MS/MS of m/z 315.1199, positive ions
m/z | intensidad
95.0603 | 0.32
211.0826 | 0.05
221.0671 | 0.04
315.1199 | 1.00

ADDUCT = [M+H]+
NEUTRAL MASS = 314.1127
CANDIDATE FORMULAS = C14H14N6O3 (-0.4 ppm), C11H23O8P (-1.4 ppm), C11H20F2N2O4S (+4.6 ppm), C19H19FOS (-4.6 ppm); 28 CHNOPSFCl formulas within 5 ppm
FORMULA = C14H14N6O3
FRAGMENTS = 221.0671 C9H9N4O3+, 95.0603 C5H7N2+
SMILES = Cn1c(=O)c2c(ncn2CC(=O)Nc2ccncc2)n(C)c1=O
INSTRUMENT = Orbitrap ID-X
COLLISION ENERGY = NCE 20
